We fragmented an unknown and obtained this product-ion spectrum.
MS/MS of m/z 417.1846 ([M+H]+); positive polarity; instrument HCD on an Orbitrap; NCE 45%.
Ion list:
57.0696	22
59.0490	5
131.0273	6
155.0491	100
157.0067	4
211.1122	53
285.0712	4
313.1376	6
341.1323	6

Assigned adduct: [M+H]+. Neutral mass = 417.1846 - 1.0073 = 416.1773 Da.
Candidate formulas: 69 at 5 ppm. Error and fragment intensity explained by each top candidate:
C22H25F5O2 -0.4 ppm, 90%
C30H24O2 -0.7 ppm, 92%
C22H28N2O4S +0.8 ppm, 98%
C12H26F2N8O4S +1.8 ppm, 95%
C17H23F3N6O3 -2.5 ppm, 92%
The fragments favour C22H28N2O4S (+0.8 ppm; RDBE 10).
Main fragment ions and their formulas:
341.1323 C19H21N2O2S+, loss of C3H8O2
313.1376 C18H21N2OS+, loss of C4H8O3
211.1122 C15H15O+, loss of C7H14N2O3S
131.0273 C4H7N2OS+, loss of C18H22O3
57.0696 C4H9+, loss of C18H20N2O4S; butyl cation
Substructure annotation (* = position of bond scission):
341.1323 *C(=O)C1=C(C)N=C2SC(C)C(=O)N2C1c1ccc(C(C)(C)C)cc1
313.1376 *C1=C(C)N=C2SC(C)C(=O)N2C1c1ccc(C(C)(C)C)cc1
131.0273 *N=C1SC(C)C(=O)N1*
57.0696 *C(C)(C)C
These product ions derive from C1(C)=C(C(=O)OCCOC)C(c2ccc(C(C)(C)C)cc2)N2C(=O)C(C)SC2=N1, molecular formula C22H28N2O4S.
